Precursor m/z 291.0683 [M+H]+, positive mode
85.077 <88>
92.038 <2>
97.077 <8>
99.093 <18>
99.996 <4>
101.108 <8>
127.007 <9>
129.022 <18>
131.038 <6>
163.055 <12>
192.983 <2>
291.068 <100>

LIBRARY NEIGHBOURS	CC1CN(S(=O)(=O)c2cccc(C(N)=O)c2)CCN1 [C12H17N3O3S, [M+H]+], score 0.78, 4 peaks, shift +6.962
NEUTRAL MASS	290.0604
CANDIDATE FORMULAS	C10H15ClN4O2S (+2.1 ppm), C7H13ClF2N4O4 (+5.8 ppm), C11H13F2N2O3P (-7.5 ppm), C7H10F4N4O4 (-9.6 ppm); 53 CHNOPSFCl formulas within 10 ppm
FORMULA	C10H15ClN4O2S
GROUPS	secondary amine, sulfonamide, pyridine, piperazine, aryl chloride
SMILES	CC1CNCCN1S(=O)(=O)c1cc(Cl)cnc1N
NAME	5-chloro-3-[(2-methylpiperazin-1-yl)sulfonyl]pyridin-2-amine
INSTRUMENT	Bruker timsTOF Pro 2
COLLISION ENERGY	stepped 20/40/60 eV
CCS	163.7
